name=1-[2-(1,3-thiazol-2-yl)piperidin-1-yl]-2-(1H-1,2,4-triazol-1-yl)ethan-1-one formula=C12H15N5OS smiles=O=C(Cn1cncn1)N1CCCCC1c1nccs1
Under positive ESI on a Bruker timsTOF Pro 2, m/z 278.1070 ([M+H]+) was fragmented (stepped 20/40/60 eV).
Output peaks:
MZ & RelativeIntensity % \\
84.0812 & 17 \\
86.0063 & 8 \\
96.0814 & 6 \\
98.0064 & 12 \\
110.0357 & 8 \\
124.0219 & 7 \\
126.0016 & 14 \\
152.0537 & 19 \\
169.0802 & 9 \\
179.0936 & 6 \\
181.0804 & 9 \\
193.1095 & 8 \\
209.0756 & 100 \\
278.1077 & 62 \\
Collision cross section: 157.6
